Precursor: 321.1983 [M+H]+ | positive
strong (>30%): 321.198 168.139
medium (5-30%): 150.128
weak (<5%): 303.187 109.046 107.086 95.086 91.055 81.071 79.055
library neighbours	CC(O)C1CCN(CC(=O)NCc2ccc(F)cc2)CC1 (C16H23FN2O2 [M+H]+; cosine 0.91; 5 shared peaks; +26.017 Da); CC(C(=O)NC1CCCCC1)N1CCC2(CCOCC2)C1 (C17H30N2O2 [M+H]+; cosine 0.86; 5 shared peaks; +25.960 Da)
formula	C18H25FN2O2
fragments	303.187 C18H24FN2O+, 168.139 C10H18NO+, 95.086 C7H11+
smiles	C1C(O)CCC2CN(C(C)C(=O)NCc3ccc(F)cc3)CC12
instrument	Bruker timsTOF Pro 2
collision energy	20/40/60 eV combined
ccs	179.9
